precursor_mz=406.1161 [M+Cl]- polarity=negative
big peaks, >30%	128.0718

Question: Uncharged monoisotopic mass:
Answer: 371.1481
Question: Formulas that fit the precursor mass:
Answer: C16H25ClF3NO3 (-2.2 ppm), C19H21N3O5 (-3.8 ppm), C15H17F4N7 (-3.9 ppm); 80 CHNOPSFCl formulas within 10 ppm
Question: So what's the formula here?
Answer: C19H21N3O5
Question: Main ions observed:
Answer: 128.0718 C6H10NO2-
Question: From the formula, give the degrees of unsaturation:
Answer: 11
Question: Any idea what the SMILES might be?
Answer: COc1ccc(Oc2ccc(NC(=O)N3CCCC(C(=O)O)C3)cn2)cc1
Question: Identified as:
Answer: 1-{[6-(4-methoxyphenoxy)pyridin-3-yl]carbamoyl}piperidine-3-carboxylic acid
Question: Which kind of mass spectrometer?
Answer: Bruker timsTOF Pro 2
Question: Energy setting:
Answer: 40 eV
